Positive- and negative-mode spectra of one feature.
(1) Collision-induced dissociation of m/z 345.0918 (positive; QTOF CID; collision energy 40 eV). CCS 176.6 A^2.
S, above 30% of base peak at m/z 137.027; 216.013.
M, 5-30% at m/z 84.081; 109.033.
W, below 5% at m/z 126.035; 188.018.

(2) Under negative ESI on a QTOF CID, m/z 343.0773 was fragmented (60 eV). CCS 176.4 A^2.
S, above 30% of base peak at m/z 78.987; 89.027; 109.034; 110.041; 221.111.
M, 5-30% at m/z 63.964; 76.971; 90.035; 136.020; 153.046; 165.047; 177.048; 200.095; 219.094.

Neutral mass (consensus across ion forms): 344.0845 from 345.0918 as [M+H]+; 344.0846 from 343.0773 as [M-H]-
- From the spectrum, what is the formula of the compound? C14H17FN2O5S
- What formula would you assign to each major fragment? from the [M+H]+ precursor, 216.013 C8H7FNO3S+; 188.018 C7H7FNO2S+; 84.081 C5H10N+
- Propose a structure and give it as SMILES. C(=O)(c1ccc(F)c(NS(C)(=O)=O)c1)N1CCCC1(C)C(=O)O
